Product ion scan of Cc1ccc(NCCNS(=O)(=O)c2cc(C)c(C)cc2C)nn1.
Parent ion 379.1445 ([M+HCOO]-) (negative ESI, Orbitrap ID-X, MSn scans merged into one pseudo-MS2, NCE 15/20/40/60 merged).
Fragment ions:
61.9705 (4%) 63.9623 (3%) 78.9733 (13%) 79.9811 (10%) 108.0566 (20%) 134.0974 (5%) 198.0591 (98%) 333.1388 (100%)
